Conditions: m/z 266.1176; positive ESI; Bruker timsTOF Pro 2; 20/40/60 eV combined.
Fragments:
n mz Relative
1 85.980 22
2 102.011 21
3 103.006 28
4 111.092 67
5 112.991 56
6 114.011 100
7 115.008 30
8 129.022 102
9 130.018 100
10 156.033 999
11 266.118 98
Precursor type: [M+H]+
What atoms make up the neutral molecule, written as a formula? C12H16ClN5
Tentative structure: CC(C)c1nccn1CCNc1ncc(Cl)cn1
